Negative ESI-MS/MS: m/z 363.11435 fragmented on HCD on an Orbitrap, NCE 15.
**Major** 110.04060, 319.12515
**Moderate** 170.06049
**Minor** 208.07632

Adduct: [M-H]-
Candidate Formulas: C13H27ClFO6P (-0.4 ppm), C12H27F2N2O2PS2 (-0.9 ppm), C21H17FN2O3 (-1.9 ppm), C11H18ClF5N6 (+4.0 ppm); 57 CHNOPSFCl formulas within 5 ppm
Formula: C21H17FN2O3
Groups: amide; carbamate; benzene ring; aryl fluoride
Smiles: O=C(NCC1CN(c2ccc(F)cc2)C(=O)O1)c1cccc2ccccc12
